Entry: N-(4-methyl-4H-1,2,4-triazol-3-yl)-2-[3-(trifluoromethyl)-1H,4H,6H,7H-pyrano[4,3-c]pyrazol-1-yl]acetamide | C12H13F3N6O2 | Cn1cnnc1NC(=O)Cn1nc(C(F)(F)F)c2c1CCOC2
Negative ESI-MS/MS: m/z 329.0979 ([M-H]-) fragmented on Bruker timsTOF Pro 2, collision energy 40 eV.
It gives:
105.0462 = 0.17 | 135.0358 = 0.18 | 155.0427 = 1.00 | 161.0330 = 0.75 | 175.0491 = 0.90 | 181.0222 = 0.14 | 191.0439 = 0.49 | 231.0389 = 0.19
